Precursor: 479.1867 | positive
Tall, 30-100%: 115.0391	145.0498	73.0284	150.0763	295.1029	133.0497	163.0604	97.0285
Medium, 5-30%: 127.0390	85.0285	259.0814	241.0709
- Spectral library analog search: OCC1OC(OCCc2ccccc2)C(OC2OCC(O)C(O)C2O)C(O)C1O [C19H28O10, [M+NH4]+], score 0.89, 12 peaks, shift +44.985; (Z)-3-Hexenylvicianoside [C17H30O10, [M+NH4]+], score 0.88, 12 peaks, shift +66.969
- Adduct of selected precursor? [M+NH4]+
- Neutral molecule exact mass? 461.1533
- Molecular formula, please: C19H27NO12
- Assign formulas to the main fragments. 145.0498 C6H9O4+, 115.0391 C5H7O3+, 73.0284 C3H5O2+
- So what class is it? Carbohydrates and carbohydrate conjugates
- Which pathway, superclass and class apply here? Shikimates and Phenylpropanoids > Phenylethanoids (C6-C2)
- Substructure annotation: alcohol, nitro, glycoside, benzene ring
- Output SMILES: [N+](=O)([O-])CCc1ccc(OC2OC(COC3OCC(O)C(O)C3O)C(O)C(O)C2O)cc1
- Compound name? Thalictricoside
- Reference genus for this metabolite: Sagittaria
- MS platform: Orbitrap ID-X
- CE: NCE 20
